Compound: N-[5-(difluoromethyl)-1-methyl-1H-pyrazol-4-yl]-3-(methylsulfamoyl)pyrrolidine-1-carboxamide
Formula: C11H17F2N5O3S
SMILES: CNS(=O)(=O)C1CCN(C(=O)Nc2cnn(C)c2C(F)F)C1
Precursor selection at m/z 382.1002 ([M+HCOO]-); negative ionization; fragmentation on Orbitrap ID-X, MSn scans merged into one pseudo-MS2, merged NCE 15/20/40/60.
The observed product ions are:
63.962	72,
64.970	32,
92.989	13,
93.997	100,
163.054	75,
163.062	14,
232.120	9,
336.094	32
